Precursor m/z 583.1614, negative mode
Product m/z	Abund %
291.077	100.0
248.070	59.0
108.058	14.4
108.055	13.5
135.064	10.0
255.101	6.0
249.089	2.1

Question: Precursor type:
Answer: [2M-H]-
Question: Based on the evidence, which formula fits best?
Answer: C12H13ClN6O
Question: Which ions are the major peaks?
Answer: 291.077 C12H12ClN6O-; 248.070 C11H11ClN5-; 108.055 C5H6N3-
Question: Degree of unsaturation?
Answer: 9
Question: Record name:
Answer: 5-chloro-6-[3-(4H-1,2,4-triazol-3-yl)pyrrolidin-1-yl]pyridine-3-carboxamide
Question: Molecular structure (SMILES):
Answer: NC(=O)c1cnc(N2CCC(c3nnc[nH]3)C2)c(Cl)c1
Question: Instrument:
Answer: Bruker timsTOF Pro 2
Question: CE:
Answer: 60 eV
Question: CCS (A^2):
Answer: 272.1
